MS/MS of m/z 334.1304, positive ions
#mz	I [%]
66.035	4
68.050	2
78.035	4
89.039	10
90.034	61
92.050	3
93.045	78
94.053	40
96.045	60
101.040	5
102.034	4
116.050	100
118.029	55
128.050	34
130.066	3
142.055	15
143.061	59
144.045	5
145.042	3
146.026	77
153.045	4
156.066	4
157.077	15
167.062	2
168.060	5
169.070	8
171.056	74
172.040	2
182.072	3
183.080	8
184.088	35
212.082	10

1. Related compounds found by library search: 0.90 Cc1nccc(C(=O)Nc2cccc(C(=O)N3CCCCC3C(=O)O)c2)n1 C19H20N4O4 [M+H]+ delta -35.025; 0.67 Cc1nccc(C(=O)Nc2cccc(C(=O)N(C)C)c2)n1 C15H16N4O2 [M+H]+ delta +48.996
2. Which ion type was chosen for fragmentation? [M+H]+
3. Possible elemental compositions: C18H15N5O2 (+1.6 ppm), C14H23NO6S (-4.5 ppm), C13H13F2N9 (-9.2 ppm); 57 CHNOPSFCl formulas within 10 ppm
4. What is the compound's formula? C18H15N5O2
5. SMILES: Cc1nccc(C(=O)Nc2cccc(C(=O)Nc3ccccn3)c2)n1
6. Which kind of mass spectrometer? Bruker timsTOF Pro 2
7. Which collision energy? 60 eV
8. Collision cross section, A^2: 190.3
